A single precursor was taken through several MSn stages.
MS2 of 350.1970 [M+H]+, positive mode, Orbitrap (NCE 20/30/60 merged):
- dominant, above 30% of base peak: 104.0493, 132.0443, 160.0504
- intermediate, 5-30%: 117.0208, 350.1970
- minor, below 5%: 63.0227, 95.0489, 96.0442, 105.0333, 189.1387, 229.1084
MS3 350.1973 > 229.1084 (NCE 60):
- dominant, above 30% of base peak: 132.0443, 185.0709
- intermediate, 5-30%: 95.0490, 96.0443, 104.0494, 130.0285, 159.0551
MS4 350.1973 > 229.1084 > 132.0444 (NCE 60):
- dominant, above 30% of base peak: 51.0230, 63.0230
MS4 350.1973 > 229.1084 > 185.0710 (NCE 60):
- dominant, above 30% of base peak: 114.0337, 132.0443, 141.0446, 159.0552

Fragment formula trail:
C20H24N5O+ -(C8H11N)-> C12H13N4O+ -(CH4N2)-> C11H9N2O+
1. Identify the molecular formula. C20H23N5O
2. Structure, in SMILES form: Cc1cccc(N2CCN(C(=O)c3ccc4c(c3)nnn4C)CC2)c1C
